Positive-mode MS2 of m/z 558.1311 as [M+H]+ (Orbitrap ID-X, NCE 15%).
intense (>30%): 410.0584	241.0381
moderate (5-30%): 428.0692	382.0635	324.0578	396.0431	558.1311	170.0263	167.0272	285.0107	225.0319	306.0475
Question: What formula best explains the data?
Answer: C21H27N5O9S2
Question: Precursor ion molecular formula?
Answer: C21H28N5O9S2+
Question: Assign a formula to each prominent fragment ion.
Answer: 428.0692 C15H18N5O6S2+, 410.0584 C15H16N5O5S2+, 396.0431 C14H14N5O5S2+, 382.0635 C14H16N5O4S2+, 170.0263 C7H8NO2S+
Question: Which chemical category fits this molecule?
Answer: Beta lactams
Question: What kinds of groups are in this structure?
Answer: ester, amide, lactam, methoxy, thioether, thiazole
Question: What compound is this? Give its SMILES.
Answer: COCC1=C(C(=O)OC(C)OC(=O)OC(C)C)N2C(=O)C(NC(=O)C(=NOC)c3csc(N)n3)C2SC1
Question: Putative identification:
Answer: cefpodoxime proxetil
